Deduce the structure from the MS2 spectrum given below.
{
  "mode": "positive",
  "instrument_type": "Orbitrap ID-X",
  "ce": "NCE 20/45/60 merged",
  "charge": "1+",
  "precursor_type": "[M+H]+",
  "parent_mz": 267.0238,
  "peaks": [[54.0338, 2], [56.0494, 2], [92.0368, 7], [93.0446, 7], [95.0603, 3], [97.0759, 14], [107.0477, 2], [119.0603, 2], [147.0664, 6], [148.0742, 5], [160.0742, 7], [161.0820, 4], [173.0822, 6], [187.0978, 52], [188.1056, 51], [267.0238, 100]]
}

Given [M+H]+, one obtains M = 267.0238 - 1.0073 = 266.0165 Da.
The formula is C10H11BrN4 (-0.7 ppm, RDBE 7).
Which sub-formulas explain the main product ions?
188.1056 C10H12N4+, loss of a bromine radical (Br)
187.0978 C10H11N4+, loss of hydrogen bromide (BrH)
173.0822 C9H9N4+, loss of CH3Br
160.0742 C8H8N4+, loss of C2H4Br
147.0664 C7H7N4+, loss of C3H5Br
93.0446 C5H5N2+, loss of C5H7BrN2
92.0368 C5H4N2+, loss of C5H8BrN2
Pretty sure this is Brc1c[nH]c(-c2nnc3n2CCCC3)c1 - formula checks out as C10H11BrN4.
